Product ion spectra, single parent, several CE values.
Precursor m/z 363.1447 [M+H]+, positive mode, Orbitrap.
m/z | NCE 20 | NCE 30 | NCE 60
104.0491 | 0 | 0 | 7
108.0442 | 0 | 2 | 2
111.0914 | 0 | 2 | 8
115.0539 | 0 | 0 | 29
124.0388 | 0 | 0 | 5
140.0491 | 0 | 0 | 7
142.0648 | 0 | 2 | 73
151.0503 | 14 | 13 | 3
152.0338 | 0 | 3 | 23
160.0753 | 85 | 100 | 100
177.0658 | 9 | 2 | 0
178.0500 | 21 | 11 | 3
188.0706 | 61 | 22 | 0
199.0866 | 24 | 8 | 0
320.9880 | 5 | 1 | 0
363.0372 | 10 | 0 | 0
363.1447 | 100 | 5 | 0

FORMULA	C20H18N4O3
SMILES	Cc1cc2ccccc2nc1C(=O)N1CC2CC1C2c1ocnc1C(N)=O
